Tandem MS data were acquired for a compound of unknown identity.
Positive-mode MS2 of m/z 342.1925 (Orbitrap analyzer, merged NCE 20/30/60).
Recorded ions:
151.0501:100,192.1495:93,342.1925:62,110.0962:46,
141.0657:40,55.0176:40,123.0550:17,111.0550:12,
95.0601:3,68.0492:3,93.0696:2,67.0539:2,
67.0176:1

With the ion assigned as [M+H]+, the free molecule has mass 342.1925 - 1.0073 = 341.1852.
For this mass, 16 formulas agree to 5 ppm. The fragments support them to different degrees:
C18H23N5O2 +0.1 ppm, 100%
C10H25ClFN9O -0.7 ppm, 90%
C13H24ClN9 +2.6 ppm, 80%
C15H24FN5O3 -3.2 ppm, 100%
C16H28N3O3P -4.7 ppm, 100%
Tie-break: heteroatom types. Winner C18H23N5O2 (+0.1 ppm, RDBE 10); runner-up C15H24FN5O3 needs more element kinds.
With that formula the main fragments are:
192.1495 C11H18N3+, loss of C7H6N2O2
151.0501 C7H7N2O2+, loss of C11H17N3
123.0550 C6H7N2O+, loss of C12H17N3O
111.0550 C5H7N2O+, loss of C13H17N3O
110.0962 C7H12N+, loss of C11H12N4O2
Proposed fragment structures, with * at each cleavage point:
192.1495 *N1C2CCC1CC(n1cc(C)cn1)C2
151.0501 *C(=O)Cn1cnc(C)cc1=O
123.0550 *Cn1cnc(C)cc1=O
111.0550 *n1cnc(C)cc1=O
The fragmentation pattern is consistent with N1(C(=O)Cn2cnc(C)cc2=O)C2CCC1CC(n1cc(C)cn1)C2, formula C18H23N5O2.
